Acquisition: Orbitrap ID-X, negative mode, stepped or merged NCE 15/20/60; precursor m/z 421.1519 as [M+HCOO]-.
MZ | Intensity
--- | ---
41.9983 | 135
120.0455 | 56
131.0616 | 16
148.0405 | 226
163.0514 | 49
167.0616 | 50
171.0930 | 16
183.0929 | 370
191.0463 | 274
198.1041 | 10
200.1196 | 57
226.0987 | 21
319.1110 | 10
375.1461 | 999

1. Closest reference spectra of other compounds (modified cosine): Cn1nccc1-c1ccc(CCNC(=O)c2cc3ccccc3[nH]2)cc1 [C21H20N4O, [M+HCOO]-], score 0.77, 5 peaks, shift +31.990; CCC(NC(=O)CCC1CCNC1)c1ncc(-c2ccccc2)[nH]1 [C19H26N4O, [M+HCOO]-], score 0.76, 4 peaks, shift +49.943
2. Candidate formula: C21H20N4O3
3. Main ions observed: 375.1461 C21H19N4O3-, 191.0463 C9H7N2O3-, 183.0929 C12H11N2-
4. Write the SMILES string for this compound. c1c(C(=O)N2CCCCC2c2nc3ccccc3[nH]2)ccc2c1NC(=O)CO2
